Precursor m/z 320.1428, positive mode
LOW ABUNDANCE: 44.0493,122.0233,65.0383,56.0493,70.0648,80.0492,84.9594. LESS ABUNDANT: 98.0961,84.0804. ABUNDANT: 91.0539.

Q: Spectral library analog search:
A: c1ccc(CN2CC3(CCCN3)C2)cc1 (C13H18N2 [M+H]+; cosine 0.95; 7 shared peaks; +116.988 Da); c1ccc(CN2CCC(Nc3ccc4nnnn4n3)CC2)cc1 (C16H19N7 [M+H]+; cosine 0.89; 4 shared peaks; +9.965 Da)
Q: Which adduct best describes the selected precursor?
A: [M+H]+
Q: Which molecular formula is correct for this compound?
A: C16H21N3O2S
Q: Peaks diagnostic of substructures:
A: 91.0539 = benzyl/tropylium, 84.0804 = tetrahydropyridinium (piperidine type)
Q: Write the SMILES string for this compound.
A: c1c(S(=O)(=O)N2CCCC(C)C2)cnn1Cc1ccccc1
Q: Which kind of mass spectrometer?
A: Orbitrap ID-X
Q: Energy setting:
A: NCE 60%
